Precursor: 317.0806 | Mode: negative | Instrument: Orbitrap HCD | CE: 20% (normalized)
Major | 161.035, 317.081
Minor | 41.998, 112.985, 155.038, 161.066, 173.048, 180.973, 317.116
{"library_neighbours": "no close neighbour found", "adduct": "[M-H]-", "candidate_formulas": "C11H13F3N6S (+1.3 ppm), C15H15ClN4O2 (-1.5 ppm), C16H10N6O2 (+4.3 ppm); 40 CHNOPSFCl formulas within 5 ppm", "formula": "C15H15ClN4O2", "fragments": "161.035 C8H5N2O2-; 41.998 CNO-", "smiles": "CC(C)c1ncc(Cl)c(C(=O)Nc2ccc(C(N)=O)cc2)n1"}
